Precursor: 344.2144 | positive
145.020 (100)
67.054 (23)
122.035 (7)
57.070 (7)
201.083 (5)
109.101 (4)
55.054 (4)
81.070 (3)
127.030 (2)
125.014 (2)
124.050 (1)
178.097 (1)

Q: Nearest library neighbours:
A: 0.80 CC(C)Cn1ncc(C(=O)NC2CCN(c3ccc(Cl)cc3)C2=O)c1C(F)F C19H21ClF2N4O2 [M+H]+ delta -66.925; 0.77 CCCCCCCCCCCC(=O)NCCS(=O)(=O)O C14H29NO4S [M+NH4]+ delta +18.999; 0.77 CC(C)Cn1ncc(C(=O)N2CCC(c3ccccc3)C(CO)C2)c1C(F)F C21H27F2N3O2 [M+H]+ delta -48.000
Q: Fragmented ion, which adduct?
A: [M+H]+
Q: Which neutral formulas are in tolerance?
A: C17H27F2N3O2 (0.0 ppm), C12H25N9O3 (-2.7 ppm), C20H26FN3O (+3.3 ppm), C14H28F3N3O3 (-3.4 ppm), C10H24F3N9O (+4.5 ppm); 13 CHNOPSFCl formulas within 5 ppm
Q: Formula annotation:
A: C17H27F2N3O2
Q: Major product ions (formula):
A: 145.020 C5H3F2N2O+, 67.054 C5H7+, 57.070 C4H9+
Q: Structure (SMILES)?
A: CC(C)Cn1ncc(C(=O)NCC2(O)CCCCCC2)c1C(F)F
Q: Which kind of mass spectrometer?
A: Orbitrap ID-X
Q: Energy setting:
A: NCE 60%
